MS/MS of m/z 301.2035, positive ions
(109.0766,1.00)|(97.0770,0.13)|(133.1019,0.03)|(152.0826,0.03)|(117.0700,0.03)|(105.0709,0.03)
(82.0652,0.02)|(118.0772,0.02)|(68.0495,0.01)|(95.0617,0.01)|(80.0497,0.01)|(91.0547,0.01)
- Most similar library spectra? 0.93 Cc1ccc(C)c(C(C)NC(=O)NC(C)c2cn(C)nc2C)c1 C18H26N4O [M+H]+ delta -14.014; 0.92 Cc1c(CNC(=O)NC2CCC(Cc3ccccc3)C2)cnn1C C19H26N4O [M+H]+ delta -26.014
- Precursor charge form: [M+H]+
- What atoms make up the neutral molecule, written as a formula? C17H24N4O
- Precursor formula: C17H25N4O+
- Peak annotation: 152.0826 C7H10N3O+, 133.1019 C10H13+, 117.0700 C9H9+, 109.0766 C6H9N2+, 97.0770 C5H9N2+
- Compound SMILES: CC(C)c1cccc(CNC(=O)NCc2cnn(C)c2C)c1
- MS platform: Bruker timsTOF Pro 2
- Energy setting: 60 eV
